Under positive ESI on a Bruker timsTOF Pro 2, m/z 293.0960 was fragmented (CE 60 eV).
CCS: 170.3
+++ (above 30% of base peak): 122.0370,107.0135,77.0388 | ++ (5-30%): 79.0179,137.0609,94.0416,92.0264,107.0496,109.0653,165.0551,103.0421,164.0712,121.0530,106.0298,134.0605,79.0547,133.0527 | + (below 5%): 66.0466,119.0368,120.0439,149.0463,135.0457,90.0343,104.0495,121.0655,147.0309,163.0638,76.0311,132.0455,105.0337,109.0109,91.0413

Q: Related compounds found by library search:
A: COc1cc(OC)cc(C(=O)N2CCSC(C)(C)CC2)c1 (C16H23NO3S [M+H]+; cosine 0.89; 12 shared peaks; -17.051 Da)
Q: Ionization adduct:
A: [M+H]+
Q: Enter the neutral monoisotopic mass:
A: 292.0882
Q: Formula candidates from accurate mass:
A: C9H19F3N2OS2 (-1.3 ppm), C8H15F3N2O6 (+1.7 ppm), C14H16N2O3S (+1.9 ppm), C11H17FN2O4S (-2.0 ppm), C15H9FN6 (+5.0 ppm); 46 CHNOPSFCl formulas within 10 ppm
Q: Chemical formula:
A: C14H16N2O3S
Q: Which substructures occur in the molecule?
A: methoxy, thioether, benzene ring
Q: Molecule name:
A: 2-(cyclobutylsulfanyl)-5-(3,5-dimethoxyphenyl)-1,3,4-oxadiazole
Q: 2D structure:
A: COc1cc(OC)cc(-c2nnc(SC3CCC3)o2)c1
